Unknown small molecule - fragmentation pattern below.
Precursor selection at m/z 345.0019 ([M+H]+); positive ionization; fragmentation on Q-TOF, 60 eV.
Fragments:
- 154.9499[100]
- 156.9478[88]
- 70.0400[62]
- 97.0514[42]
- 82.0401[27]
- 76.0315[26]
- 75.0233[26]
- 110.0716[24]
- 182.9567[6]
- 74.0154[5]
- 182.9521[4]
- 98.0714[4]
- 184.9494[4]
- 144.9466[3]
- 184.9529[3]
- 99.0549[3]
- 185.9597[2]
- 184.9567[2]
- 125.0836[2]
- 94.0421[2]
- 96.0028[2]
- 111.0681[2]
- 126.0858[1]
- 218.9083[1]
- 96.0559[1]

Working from [M+H]+: M = 345.0019 - 1.0073 = 343.9946 Da.
Elemental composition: C11H13BrN4O2S, +1.1 ppm, RDBE 7.
So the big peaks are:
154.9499 C6H4Br+, loss of C5H10N4O2S
110.0716 C5H8N3+, loss of C6H6BrNO2S
98.0714 C4H8N3+, loss of C7H6BrNO2S
97.0514 C3H5N4+, loss of C8H9BrO2S
82.0401 C3H4N3+, loss of C8H10BrNO2S
76.0315 C6H4+, loss of C5H10BrN4O2S
75.0233 C6H3+, loss of C5H11BrN4O2S
74.0154 C6H2+, loss of C5H12BrN4O2S
70.0400 C2H4N3+, loss of C9H10BrNO2S
Candidate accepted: N(Cc1nncn1CC)S(=O)(=O)c1ccccc1Br, C11H13BrN4O2S.
